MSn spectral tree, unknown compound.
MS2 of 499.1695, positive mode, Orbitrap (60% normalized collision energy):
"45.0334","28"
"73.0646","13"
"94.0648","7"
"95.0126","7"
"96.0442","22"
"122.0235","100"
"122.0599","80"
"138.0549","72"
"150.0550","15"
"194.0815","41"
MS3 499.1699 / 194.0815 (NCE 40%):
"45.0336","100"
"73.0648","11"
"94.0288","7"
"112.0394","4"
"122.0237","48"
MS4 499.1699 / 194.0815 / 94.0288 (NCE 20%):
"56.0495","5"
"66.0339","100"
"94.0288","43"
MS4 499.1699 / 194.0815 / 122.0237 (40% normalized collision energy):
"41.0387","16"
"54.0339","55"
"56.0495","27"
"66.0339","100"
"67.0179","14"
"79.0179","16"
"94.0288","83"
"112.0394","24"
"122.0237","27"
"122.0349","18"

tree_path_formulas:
C24H22F3N6O3+, minus C14H10F3N5 gives C10H12NO3+, minus C5H8O2 gives C5H4NO+
C24H22F3N6O3+, minus C14H10F3N5 gives C10H12NO3+, minus C4H8O gives C6H4NO2+
Which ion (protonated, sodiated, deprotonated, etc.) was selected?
[M+H]+
MolecularFormula:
C24H21F3N6O3
Propose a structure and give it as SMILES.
c1(C(=O)Nc2ccc(-n3nc(-c4cccnc4)cc3C(F)(F)F)cn2)ccc(=O)n(CCOCC)c1
